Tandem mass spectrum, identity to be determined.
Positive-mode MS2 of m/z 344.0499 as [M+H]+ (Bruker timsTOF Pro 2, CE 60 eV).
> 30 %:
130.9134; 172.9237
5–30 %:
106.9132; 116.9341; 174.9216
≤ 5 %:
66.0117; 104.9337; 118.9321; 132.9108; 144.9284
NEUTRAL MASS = 343.0419
PRECURSOR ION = C14H19BrNO4+
FRAGMENTS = 172.9237 C5H2BrO2+; 116.9341 C3H2Br+
FORMULA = C14H18BrNO4
RDBE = 6
GROUPS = amide, morpholine, furan, aryl bromide
SMILES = O=C(c1ccoc1Br)N1CCOC(COCC2CC2)C1
